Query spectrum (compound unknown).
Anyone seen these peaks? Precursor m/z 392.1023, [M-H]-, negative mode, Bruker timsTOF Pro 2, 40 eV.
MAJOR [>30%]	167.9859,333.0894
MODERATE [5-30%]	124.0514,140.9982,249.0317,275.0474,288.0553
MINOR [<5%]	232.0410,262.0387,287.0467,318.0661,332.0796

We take [M-H]-, so the intact neutral weighs 392.1023 + 1.0073 = 393.1096 Da.
Elemental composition C18H20ClN3O5 (+1.1 ppm, RDBE 10), picked from 149 formulas within 10 ppm.
Formulas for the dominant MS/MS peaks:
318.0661 C15H13ClN3O3-, loss of C3H6O2 (methyl acetate or propionic acid)
288.0553 C14H11ClN3O2-, loss of C4H8O3
167.9859 C7H3ClNO2-, loss of C11H16N2O3
124.0514 C5H6N3O-, loss of C13H13ClO4
Pieces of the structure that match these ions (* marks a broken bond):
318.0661 *Oc1ccc(NC(=O)c2cc(*)nn2C2CCOCC2)cc1Cl
167.9859 *Oc1ccc(NC(*)=O)cc1Cl
124.0514 *NC(=O)c1cc(C)nn1*
Spectrum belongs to 2-{2-chloro-4-[3-methyl-1-(oxan-4-yl)-1H-pyrazole-5-amido]phenoxy}acetic acid (C18H20ClN3O5); structure given as Cc1cc(C(=O)Nc2ccc(OCC(=O)O)c(Cl)c2)n(C2CCOCC2)n1.
